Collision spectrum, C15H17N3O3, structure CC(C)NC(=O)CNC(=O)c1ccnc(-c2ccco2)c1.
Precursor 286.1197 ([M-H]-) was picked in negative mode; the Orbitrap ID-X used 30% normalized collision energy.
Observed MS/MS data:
41.9980	14	CNO-
113.0715	20	C5H9N2O-
141.0665	100	C6H9N2O2-
144.0450	53	C9H6NO-
183.0562	13	C11H7N2O-
201.0660	25	C11H9N2O2-
227.0454	13	C12H7N2O3-
286.1192	20	C15H16N3O3-
